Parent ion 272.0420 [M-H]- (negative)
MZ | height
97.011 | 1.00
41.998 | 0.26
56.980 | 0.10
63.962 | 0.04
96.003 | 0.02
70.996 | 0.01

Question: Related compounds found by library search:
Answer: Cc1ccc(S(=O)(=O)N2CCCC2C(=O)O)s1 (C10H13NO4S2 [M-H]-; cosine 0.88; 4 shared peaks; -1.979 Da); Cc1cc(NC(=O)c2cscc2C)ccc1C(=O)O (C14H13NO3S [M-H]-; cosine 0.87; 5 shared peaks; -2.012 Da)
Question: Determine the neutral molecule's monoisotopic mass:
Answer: 273.0493
Question: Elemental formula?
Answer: C11H15NO3S2
Question: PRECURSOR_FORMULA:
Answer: C11H14NO3S2-
Question: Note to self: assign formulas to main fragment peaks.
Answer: 97.011 C5H5S-; 56.980 C2HS-; 41.998 CNO-
Question: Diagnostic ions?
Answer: 41.998 = cyanate
Question: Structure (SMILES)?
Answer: CCC1(S(=O)(=O)NC(=O)c2ccc(C)s2)CC1
Question: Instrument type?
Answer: Orbitrap ID-X
Question: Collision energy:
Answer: NCE 60%
